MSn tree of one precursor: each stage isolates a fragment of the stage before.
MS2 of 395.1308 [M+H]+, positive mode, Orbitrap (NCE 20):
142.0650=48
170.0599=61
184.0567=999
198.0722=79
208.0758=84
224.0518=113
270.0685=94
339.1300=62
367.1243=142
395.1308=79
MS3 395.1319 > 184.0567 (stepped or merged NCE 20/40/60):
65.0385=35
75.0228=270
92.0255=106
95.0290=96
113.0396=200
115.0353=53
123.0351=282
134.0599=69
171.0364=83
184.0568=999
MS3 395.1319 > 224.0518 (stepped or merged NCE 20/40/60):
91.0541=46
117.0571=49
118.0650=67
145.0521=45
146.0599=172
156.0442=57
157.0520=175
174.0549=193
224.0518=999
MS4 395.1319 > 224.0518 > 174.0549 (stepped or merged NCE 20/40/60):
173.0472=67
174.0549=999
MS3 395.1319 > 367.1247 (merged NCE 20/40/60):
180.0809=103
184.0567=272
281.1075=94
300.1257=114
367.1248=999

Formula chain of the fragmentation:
C21H17F2N4O2+ -(N2)-> C21H17F2N2O2+
Q: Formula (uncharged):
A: C21H16F2N4O2
Q: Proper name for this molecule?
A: 1-[4-(difluoromethoxy)phenyl]-5-methyl-N-(1-naphthyl)-1H-1,2,3-triazole-4-carboxamide
Q: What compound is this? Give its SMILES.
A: Cc1c(C(=O)Nc2cccc3ccccc23)nnn1-c1ccc(OC(F)F)cc1
